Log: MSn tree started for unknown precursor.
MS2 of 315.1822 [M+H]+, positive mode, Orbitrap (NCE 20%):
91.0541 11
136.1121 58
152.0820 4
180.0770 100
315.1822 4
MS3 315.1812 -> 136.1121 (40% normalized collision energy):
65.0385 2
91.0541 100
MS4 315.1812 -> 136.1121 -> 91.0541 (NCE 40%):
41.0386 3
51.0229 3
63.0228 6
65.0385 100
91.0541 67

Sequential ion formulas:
C17H23N4O2+ -(C8H9N3O2)-> C9H14N+ -(C2H7N)-> C7H7+
FORMULA	C17H22N4O2
SMILES	CCc1cc(=O)n(CC(=O)N(CC)Cc2ccccc2)c(N)n1
